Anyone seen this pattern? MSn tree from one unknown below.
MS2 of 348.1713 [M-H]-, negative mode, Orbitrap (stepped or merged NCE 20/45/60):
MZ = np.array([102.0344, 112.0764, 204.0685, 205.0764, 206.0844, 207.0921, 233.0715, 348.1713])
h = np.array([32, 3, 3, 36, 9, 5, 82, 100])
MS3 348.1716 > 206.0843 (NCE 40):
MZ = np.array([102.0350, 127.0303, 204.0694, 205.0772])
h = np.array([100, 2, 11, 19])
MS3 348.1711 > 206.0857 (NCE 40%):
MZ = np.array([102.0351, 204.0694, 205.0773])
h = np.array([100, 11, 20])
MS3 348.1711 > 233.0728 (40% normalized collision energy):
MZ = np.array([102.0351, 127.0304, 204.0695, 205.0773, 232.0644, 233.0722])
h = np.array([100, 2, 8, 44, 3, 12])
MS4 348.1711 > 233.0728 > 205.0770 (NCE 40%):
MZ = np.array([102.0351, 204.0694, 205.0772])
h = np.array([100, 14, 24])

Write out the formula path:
C21H22N3O2- -(C7H12NO2)-> C14H10N2-
C21H22N3O2- -(C7H12NO2)-> C14H10N2-
C21H22N3O2- -(C6H13NO)-> C15H9N2O- -(CO)-> C14H9N2-
1. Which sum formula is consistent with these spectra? C21H23N3O2
2. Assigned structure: N(C(=O)N1CC(O)CCC1C)c1c(-c2ccccc2)[nH]c2ccccc12
